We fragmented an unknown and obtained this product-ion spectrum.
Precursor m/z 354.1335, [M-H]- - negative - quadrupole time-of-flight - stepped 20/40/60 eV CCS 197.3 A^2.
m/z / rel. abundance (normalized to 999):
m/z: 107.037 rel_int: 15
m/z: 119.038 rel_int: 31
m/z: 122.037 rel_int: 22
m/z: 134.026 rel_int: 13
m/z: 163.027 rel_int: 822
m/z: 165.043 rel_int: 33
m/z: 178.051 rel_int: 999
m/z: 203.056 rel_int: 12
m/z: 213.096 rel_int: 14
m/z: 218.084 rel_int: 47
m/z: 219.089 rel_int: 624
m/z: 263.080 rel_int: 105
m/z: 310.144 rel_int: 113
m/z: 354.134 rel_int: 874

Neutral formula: C20H21NO5. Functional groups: carboxylic acid, amide, methoxy, benzene ring, pyrrolidine. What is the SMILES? C(Oc1ccc(C(=O)N2CCC(C(=O)O)C2)cc1OC)c1ccccc1.
